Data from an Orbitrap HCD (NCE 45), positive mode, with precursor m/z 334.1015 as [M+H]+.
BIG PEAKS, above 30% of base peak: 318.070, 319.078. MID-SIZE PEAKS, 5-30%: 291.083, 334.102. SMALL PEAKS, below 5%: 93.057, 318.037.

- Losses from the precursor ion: CH3 (a methyl radical) to 319.078
- What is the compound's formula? C19H15N3OS
- What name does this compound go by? 6-(2-methoxyphenyl)-2-[(4-pyridinylmethyl)sulfanyl]nicotinonitrile
- Connectivity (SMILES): c1(OC)ccccc1-c1ccc(C#N)c(SCc2ccncc2)n1
